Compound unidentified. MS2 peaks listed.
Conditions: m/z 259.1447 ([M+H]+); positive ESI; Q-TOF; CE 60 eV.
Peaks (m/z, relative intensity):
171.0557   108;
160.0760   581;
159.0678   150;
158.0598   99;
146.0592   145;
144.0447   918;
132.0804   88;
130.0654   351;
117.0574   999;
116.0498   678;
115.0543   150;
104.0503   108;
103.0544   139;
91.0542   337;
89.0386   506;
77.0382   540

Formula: C15H18N2O2
Smiles: CCC(C)NC(=O)c1cc(=O)c2ccccc2n1C
